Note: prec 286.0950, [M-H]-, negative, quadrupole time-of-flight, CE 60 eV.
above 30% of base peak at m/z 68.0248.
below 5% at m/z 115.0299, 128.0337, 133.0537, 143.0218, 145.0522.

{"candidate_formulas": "C10H22FNO3S2 (-0.8 ppm), C13H13N5O3 (+1.5 ppm), C8H13F4N5O2 (+6.1 ppm), C12H17NO7 (+6.2 ppm), C13H16ClF2N3 (+7.6 ppm); 28 CHNOPSFCl formulas within 10 ppm", "formula": "C13H13N5O3", "fragments": "128.0337 C5H6NO3-, 68.0248 C2H2N3-", "smiles": "O=C(NCC1(C(=O)O)CC1)c1ccc(-n2cncn2)nc1"}
